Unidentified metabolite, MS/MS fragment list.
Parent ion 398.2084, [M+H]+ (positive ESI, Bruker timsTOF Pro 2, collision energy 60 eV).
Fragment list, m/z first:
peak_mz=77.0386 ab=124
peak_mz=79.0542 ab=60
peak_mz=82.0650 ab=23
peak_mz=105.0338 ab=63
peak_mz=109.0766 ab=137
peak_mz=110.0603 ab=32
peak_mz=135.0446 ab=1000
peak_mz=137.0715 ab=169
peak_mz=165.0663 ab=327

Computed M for [M+H]+: 398.2084 - 1.0073 = 397.2011
Note: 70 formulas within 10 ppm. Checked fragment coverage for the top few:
C19H28FN3O5 -0.4 ppm, 100%
C15H27N9O2S +0.7 ppm, 100%
C22H27N3O4 +2.4 ppm, 100%
C17H28ClN7O2 +4.6 ppm, 100%
Result: C22H27N3O4 (+2.4 ppm, RDBE 11). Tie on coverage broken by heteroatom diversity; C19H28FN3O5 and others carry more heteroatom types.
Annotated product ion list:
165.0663 C8H9N2O2+, loss of C14H19NO2
137.0715 C7H9N2O+, loss of C15H19NO3
135.0446 C8H7O2+, loss of C14H21N3O2; methylenedioxybenzyl or methoxybenzoyl
109.0766 C6H9N2+, loss of C16H19NO4
105.0338 C7H5O+, loss of C15H23N3O3
79.0542 C6H7+, loss of C16H21N3O4
77.0386 C6H5+, loss of C16H23N3O4; phenyl
Suggested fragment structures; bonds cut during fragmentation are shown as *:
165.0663 *C(=O)Nc1c(C)ccn(C)c1=O
137.0715 *Nc1c(C)ccn(C)c1=O
135.0446 *Cc1ccc2c(c1)OCO2
The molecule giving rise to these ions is Cc1ccn(C)c(=O)c1NC(=O)N(Cc1ccc2c(c1)OCO2)C1CCCCC1 (C22H27N3O4).
